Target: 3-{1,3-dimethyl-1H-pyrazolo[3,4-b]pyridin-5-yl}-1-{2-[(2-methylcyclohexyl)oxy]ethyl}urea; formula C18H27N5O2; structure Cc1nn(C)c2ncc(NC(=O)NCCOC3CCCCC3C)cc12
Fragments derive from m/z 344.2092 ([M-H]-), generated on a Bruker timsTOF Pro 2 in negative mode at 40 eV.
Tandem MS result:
strong (>30%): 146.0603 161.0838
medium (5-30%): 105.0339 111.0815 120.0567
